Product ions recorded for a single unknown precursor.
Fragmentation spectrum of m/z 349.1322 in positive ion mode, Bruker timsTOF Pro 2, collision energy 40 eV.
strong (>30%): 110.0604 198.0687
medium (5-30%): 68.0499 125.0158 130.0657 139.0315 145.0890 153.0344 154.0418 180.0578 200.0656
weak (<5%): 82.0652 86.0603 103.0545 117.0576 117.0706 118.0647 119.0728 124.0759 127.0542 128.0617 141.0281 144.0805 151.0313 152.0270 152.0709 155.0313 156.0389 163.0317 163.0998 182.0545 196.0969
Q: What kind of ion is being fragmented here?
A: [M+H]+
Q: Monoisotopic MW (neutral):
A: 348.1241
Q: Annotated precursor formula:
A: C18H22ClN2O3+
Q: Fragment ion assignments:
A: 198.0687 C10H13ClNO+; 180.0578 C10H11ClN+; 130.0657 C9H8N+; 110.0604 C6H8NO+; 68.0499 C4H6N+
Q: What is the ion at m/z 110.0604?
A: C6H8NO+
Q: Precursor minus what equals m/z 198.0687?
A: C8H9NO2
Q: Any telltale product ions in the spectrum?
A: 125.0158 = chlorobenzyl
Q: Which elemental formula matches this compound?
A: C18H21ClN2O3
Q: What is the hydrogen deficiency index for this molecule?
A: 9
Q: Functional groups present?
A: amide; benzene ring; morpholine; aryl chloride
Q: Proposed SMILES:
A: Cc1noc(C)c1CCC(=O)N1CCOC(c2ccc(Cl)cc2)C1
